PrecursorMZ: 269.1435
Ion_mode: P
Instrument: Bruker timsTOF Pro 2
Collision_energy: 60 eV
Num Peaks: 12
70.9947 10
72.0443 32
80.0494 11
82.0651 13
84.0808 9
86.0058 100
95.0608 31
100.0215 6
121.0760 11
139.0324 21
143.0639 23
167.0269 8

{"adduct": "[M+H]+", "fragments": "167.0269 C7H7N2OS+; 143.0639 C6H11N2S+; 139.0324 C6H7N2S+; 100.0215 C4H6NS+; 84.0808 C5H10N+; 82.0651 C5H8N+; 80.0494 C5H6N+; 72.0443 C3H6NO+", "formula": "C12H20N4OS", "smiles": "Cc1nc(N2CCN(C)CC2)sc1C(=O)N(C)C", "name": "N,N,4-trimethyl-2-(4-methylpiperazin-1-yl)-1,3-thiazole-5-carboxamide"}
